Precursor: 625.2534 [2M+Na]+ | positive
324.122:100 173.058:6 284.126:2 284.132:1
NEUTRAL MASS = 301.1314
FORMULA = C17H19NO4
PRECURSOR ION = C34H38N2NaO8+
RDBE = 9
SMILES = Cc1cc2cc(C(=O)N3CCCC(C(=O)O)C3)oc2cc1C
INSTRUMENT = Bruker timsTOF Pro 2
COLLISION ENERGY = 60 eV
CCS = 242.7
